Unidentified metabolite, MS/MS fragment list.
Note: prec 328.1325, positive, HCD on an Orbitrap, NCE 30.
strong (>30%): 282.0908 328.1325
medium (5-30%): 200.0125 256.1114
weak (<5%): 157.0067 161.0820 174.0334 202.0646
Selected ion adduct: [M+H]+
What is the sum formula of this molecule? C14H21N3O4S
Deduced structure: CCOC(=O)NS(=O)(=O)c1cnccc1NC1CCCCC1
